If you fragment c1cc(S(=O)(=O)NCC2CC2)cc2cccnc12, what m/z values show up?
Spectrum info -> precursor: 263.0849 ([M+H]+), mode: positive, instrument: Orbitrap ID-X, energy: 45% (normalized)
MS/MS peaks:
strong (>30%): 129.057 [C9H7N+] 209.038 [C9H9N2O2S+]
medium (5-30%): 130.065 [C9H8N+] 146.060 161.047
weak (<5%): 70.065 [C4H8N+] 263.085 [C13H15N2O2S+]
